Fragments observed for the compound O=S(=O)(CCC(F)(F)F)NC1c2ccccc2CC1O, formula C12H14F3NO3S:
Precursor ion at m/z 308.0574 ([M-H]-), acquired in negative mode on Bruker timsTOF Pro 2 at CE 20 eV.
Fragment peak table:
BEGIN PEAKS
148.077: 999 = C9H10NO-
212.039: 966 = C9H10NO3S-
194.028: 385 = C9H8NO2S-
308.057: 325 = C12H13F3NO3S-
288.051: 120 = C12H12F2NO3S-
160.989: 103 = C3H4F3O2S-
130.066: 92 = C9H8N-
64.969: 35 = HO2S-
END PEAKS
Ion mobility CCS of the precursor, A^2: 171.8
